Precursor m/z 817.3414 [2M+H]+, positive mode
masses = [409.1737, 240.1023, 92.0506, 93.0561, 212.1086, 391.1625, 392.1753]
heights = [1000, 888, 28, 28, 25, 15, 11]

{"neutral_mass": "408.1661", "formula": "C21H23F3N2O3", "smiles": "Cc1cc(C(=O)N2CCCC2C(O)C(F)(F)F)cc(C)c1OCc1cccnc1", "instrument": "Bruker timsTOF Pro 2", "collision_energy": "20/40/60 eV combined", "ccs": "263.1"}
